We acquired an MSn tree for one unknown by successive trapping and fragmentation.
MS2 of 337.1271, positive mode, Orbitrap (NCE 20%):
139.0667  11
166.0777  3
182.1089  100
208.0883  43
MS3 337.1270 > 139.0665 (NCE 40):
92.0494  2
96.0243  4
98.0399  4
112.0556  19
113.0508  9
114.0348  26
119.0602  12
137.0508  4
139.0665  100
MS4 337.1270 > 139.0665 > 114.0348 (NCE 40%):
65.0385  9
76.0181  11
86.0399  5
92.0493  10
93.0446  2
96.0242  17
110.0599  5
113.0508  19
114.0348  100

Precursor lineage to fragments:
C16H16F3N4O+ -(C9H8F2N2O)-> C7H8FN2+
Adduct	[M+H]+
Formula	C16H15F3N4O
Smiles	n1cccc(F)c1N1CCN(C(=O)Nc2cc(F)cc(F)c2)CC1
